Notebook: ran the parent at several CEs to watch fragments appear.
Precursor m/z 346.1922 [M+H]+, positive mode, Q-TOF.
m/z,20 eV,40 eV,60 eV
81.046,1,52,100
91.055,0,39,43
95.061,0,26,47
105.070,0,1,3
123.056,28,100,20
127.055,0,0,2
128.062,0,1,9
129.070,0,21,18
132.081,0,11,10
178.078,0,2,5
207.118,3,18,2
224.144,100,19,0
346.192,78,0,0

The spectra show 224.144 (C16H18N+) as the strongest signal at low energy, with 81.046 (C4H5N2+) taking its place at high energy.
fragments	224.144 C16H18N+, 207.118 C16H15+, 132.081 C9H10N+, 129.070 C10H9+, 123.056 C6H7N2O+, 95.061 C5H7N2+, 91.055 C7H7+, 81.046 C4H5N2+
formula	C22H23N3O
smiles	O=C(CCc1c[nH]cn1)N1CCc2ccccc2C1Cc1ccccc1
name	1-(1-benzyl-1,2,3,4-tetrahydroisoquinolin-2-yl)-3-(1H-imidazol-4-yl)propan-1-one
